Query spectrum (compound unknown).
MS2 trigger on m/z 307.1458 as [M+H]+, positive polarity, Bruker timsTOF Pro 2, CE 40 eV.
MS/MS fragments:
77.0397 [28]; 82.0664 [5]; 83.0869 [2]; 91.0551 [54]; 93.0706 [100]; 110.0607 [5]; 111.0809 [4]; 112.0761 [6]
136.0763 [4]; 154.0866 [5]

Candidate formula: C16H19FN2O3
Can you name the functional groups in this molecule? amide, alcohol, benzene ring, piperidine, pyrrolidine, aryl fluoride
Resolved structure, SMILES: C1C(O)CC2CCC1N2C(=O)C(=O)Nc1cccc(C)c1F
